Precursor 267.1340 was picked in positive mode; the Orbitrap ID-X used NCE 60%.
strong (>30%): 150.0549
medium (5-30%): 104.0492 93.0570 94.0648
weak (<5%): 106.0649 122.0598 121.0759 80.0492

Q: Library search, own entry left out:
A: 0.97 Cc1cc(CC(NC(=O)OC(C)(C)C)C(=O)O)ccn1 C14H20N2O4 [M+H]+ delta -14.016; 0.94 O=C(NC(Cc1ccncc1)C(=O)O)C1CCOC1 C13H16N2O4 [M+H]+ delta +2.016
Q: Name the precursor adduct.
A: [M+H]+
Q: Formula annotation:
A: C13H18N2O4
Q: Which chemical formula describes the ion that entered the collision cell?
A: C13H19N2O4+
Q: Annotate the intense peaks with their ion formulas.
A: 150.0549 C8H8NO2+; 104.0492 C7H6N+; 93.0570 C6H7N+
Q: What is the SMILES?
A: CC(C)(C)OC(=O)NC(Cc1ccncc1)C(=O)O
